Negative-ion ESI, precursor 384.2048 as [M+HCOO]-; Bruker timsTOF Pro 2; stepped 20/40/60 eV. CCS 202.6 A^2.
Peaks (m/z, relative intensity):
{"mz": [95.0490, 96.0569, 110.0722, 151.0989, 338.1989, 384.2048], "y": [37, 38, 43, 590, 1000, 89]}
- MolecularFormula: C19H25N5O
- Precursor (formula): C20H26N5O3-
- Assign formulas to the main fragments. 338.1989 C19H24N5O-; 151.0989 C7H11N4-; 110.0722 C5H8N3-
- Loss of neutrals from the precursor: CH2O2 (formic acid from the adduct) to 338.1989
- Canonical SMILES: Cc1nc2n(n1)CC(NC(=O)NCC1(C)Cc3ccccc3C1)CC2
